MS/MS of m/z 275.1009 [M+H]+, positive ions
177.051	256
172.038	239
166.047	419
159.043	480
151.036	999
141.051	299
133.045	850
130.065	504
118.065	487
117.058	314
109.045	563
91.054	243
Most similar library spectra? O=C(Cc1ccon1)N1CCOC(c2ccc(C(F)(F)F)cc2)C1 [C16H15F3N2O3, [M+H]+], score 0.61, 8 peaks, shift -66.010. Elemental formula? C12H13F3N2O2. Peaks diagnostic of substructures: 91.054 = benzyl/tropylium. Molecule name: 2-[4-(trifluoromethyl)phenyl]morpholine-4-carboxamide. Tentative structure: c1cc(C(F)(F)F)ccc1C1CN(C(N)=O)CCO1. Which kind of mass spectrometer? Bruker timsTOF Pro 2. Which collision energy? 60 eV. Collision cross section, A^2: 159.1.
